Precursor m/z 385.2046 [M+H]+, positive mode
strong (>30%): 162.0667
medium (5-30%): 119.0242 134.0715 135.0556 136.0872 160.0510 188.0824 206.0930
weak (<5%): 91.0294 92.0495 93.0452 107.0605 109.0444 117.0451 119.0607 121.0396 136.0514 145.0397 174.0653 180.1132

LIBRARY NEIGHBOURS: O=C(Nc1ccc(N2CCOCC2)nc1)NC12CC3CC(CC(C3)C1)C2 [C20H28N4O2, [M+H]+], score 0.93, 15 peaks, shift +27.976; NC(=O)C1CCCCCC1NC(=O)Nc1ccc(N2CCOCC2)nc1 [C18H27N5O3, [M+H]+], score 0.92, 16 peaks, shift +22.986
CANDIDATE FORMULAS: C18H26F2N4O3 (+0.1 ppm), C15H31Cl2FN6 (+0.5 ppm), C12H28N6O8 (+1.2 ppm), C21H25FN4O2 (+3.0 ppm), C20H33ClN2OS (-7.5 ppm); 65 CHNOPSFCl formulas within 10 ppm
FORMULA: C21H25FN4O2
PRECURSOR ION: C21H26FN4O2+
RDBE: 11
GROUPS: urea; benzene ring; pyridine; morpholine; aryl fluoride
SMILES: O=C(Nc1ccc(N2CCOCC2)nc1)NC1(c2ccc(F)cc2)CCCC1
INSTRUMENT: Bruker timsTOF Pro 2
COLLISION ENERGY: 60 eV
CCS: 199.5
